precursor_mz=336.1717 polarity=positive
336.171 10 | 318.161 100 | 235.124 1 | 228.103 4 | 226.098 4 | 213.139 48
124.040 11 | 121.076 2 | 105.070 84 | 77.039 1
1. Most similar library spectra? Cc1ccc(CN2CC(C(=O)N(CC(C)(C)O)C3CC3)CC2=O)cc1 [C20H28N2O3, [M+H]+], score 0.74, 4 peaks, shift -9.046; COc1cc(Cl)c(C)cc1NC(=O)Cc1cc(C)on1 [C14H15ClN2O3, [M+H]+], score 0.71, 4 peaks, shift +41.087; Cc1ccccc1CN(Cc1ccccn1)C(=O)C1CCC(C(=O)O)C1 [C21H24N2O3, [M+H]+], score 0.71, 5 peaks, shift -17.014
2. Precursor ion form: [M+H]+
3. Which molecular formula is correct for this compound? C20H21N3O2
4. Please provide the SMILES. Cc1cc(CC(=O)Nc2ccccc2NCc2ccccc2C)no1
5. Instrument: Bruker timsTOF Pro 2
6. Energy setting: 20 eV
7. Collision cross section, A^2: 179.8
